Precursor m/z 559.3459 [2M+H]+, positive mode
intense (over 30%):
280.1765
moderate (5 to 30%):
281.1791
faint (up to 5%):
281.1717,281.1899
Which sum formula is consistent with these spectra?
C13H21N5O2
Which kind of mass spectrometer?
Bruker timsTOF Pro 2
Collision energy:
20 eV
Collision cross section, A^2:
228.9
